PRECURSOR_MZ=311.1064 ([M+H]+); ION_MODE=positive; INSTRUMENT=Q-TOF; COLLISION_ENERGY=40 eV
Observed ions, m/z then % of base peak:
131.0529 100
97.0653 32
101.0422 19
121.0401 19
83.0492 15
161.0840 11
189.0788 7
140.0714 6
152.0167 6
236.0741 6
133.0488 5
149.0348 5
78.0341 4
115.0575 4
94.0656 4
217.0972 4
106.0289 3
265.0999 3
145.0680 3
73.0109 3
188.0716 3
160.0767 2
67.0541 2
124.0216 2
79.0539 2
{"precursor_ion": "C14H19N2O4S+", "fragments": "131.0529 C6H11OS+; 121.0401 C6H5N2O+; 101.0422 C5H9S+; 97.0653 C6H9O+; 83.0492 C5H7O+", "formula": "C14H18N2O4S", "groups": "carboxylic acid; amide; thioether; pyridine", "smiles": "C1COCCC1(CNC(=O)c1ccc(C(=O)O)nc1)SC"}
